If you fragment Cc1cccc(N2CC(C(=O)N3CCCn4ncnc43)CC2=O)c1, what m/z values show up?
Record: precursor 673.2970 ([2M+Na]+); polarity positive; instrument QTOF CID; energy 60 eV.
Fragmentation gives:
348.1437	100
224.0701	13
121.0715	3
